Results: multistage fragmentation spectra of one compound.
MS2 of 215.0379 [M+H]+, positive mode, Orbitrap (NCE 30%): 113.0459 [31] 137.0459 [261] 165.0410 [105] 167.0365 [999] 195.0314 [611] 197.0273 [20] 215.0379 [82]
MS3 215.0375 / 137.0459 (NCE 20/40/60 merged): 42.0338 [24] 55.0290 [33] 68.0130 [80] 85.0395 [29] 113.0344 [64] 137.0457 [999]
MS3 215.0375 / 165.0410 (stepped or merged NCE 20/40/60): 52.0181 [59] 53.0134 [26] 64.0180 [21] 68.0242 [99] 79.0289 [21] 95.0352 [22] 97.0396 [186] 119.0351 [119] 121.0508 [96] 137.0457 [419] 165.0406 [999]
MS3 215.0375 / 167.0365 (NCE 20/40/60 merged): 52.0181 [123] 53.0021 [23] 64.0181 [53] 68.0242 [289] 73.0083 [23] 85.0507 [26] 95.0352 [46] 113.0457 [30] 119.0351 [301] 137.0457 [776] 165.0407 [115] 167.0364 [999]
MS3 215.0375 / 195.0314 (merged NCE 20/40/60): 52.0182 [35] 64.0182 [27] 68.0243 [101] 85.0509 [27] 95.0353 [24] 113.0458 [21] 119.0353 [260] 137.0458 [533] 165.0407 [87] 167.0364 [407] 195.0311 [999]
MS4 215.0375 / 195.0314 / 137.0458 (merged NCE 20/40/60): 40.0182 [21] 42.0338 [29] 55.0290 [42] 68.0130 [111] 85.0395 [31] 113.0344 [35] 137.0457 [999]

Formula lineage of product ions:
C7H5F2N4O2+, minus C2F2O gives C5H5N4O+
C7H5F2N4O2+, minus CF2 gives C6H5N4O2+
C7H5F2N4O2+, minus CHFO gives C6H4FN4O+
C7H5F2N4O2+, minus FH gives C7H4FN4O2+
{"formula": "C7H4F2N4O2", "smiles": "O=C(O)c1cnc2ncnn2c1C(F)F"}
